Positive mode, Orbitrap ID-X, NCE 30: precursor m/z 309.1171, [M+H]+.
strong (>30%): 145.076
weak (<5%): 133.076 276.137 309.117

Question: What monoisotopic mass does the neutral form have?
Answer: 308.1096
Question: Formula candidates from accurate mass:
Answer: C17H16N4S (+0.8 ppm), C13H19ClF2N2O2 (-1.6 ppm), C9H20N6O2S2 (+2.9 ppm), C14H23ClFO2P (-3.2 ppm), C6H16ClF3N8O (+3.4 ppm); 22 CHNOPSFCl formulas within 5 ppm
Question: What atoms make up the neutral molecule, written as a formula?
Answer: C17H16N4S
Question: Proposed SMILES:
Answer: n1c(SCc2nc3ccccc3n2C)n(C)c2ccccc12
